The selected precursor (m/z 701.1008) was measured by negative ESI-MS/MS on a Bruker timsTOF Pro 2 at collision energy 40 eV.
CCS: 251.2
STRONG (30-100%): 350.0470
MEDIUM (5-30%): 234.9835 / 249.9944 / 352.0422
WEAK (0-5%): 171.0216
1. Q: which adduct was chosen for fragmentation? [2M-H]-
2. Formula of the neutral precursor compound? C13H18ClNO6S
3. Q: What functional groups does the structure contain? carboxylic acid; methoxy; sulfonamide; benzene ring; aryl chloride
4. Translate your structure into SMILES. COc1cc(OC)c(S(=O)(=O)NC(C(=O)O)C(C)C)cc1Cl
